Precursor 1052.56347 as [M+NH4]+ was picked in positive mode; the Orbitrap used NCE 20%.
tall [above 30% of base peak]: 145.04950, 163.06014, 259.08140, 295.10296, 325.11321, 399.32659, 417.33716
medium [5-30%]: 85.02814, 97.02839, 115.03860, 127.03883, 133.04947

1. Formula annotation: C50H82O22
2. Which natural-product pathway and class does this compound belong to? Terpenoids > Steroids > Spirostane steroids
3. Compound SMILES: C1OC(OCC2OC(OC3C(CO)OC(OC4CCC5(C)C(CCC6C5CCC5(C)C6CC6OC7(CCC(C)CO7)C(C)C65)C4)C(O)C3O)C(O)C(O)C2OC2OC(CO)C(O)C(O)C2O)C(O)C(O)C1O
4. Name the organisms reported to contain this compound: Asparagus filicinus
